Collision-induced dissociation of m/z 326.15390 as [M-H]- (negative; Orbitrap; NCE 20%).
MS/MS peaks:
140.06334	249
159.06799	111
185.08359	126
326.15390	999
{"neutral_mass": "327.1608", "precursor_ion": "C16H17FN7-", "formula": "C16H18FN7", "rdbe": "11", "smiles": "c1cc2ncnc(N3CCN(c4ncnc(CC)c4F)CC3)c2[nH]1"}
